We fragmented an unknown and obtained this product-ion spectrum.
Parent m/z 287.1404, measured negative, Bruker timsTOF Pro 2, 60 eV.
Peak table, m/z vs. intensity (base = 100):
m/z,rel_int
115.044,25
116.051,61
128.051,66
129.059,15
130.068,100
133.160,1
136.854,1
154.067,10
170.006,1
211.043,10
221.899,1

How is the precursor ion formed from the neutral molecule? [M-H]-. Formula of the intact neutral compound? C16H20N2O3. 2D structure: CCCC(C)(NC(=O)c1cn(C)c2ccccc12)C(=O)O.
